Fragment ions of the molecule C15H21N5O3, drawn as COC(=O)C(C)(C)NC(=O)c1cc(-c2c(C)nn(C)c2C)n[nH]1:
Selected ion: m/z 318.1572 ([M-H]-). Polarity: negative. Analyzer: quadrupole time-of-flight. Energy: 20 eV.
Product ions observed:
strong (>30%): 258.137 [C13H16N5O-] 286.131 [C14H16N5O2-] 318.158 [C15H20N5O3-]
medium (5-30%): 242.142 [C13H16N5-] 271.107
weak (<5%): 175.100 [C9H11N4-] 200.093 [C10H10N5-]
Collision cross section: 188.1
